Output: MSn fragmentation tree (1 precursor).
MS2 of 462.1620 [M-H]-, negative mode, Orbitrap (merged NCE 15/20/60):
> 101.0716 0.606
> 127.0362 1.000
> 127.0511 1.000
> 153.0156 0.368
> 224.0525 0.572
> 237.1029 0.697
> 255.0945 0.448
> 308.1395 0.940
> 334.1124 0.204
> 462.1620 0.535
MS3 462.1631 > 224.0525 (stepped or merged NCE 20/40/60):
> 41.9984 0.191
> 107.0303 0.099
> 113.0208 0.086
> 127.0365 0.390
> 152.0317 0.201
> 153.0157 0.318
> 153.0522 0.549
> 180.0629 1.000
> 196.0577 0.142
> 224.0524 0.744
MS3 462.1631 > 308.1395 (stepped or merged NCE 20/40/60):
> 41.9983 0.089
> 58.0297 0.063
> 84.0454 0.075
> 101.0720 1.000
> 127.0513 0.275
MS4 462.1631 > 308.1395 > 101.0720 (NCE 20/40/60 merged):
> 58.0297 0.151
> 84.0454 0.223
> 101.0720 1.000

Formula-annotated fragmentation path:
C26H22F2N3O3- -(C15H14N2O)-> C11H8F2NO2-
C26H22F2N3O3- -(C8H4F2O)-> C18H18N3O2- -(C14H9NO)-> C4H9N2O-
{"formula": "C26H23F2N3O3", "class": "Organic acids and derivatives > Carboxylic acids and derivatives > Amino acids, peptides, and analogues", "smiles": "c1ccc2c(c1)-c1ccccc1N(C)C(=O)C2NC(=O)C(C)NC(=O)Cc1cc(F)cc(F)c1"}
